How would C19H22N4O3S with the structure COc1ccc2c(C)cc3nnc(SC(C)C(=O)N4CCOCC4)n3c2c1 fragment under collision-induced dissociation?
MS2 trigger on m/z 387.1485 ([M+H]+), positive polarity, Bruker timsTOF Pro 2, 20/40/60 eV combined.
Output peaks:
peak_list = {114.0924: (7, "C6H12NO+"), 116.0506: 3, 160.0768: 5, 172.0766: 23, 187.0872: 4, 188.0954: 5, 216.0493: 2, 244.0548: (30, "C12H10N3OS+"), 246.0702: (5, "C12H12N3OS+"), 272.0862: (22, "C14H14N3OS+"), 300.0817: (100, "C15H14N3O2S+"), 387.1497: (12, "C19H23N4O3S+")}
Ion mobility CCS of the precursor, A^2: 186.5
